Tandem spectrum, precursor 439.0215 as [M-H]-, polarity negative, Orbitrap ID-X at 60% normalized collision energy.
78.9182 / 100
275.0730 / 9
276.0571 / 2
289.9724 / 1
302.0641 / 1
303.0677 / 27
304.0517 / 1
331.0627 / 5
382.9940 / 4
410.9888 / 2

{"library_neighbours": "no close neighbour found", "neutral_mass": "440.0284", "formula": "C20H14BrFN4O2", "precursor_ion": "C20H13BrFN4O2-", "diagnostic_ions": "78.9182 = bromide", "groups": "aniline nitrogen; benzene ring; imidazole; aryl fluoride; aryl bromide", "smiles": "Fc1ccc(-c2nc3cnc(Br)cn3c2Nc2ccc3c(c2)OCCO3)cc1"}
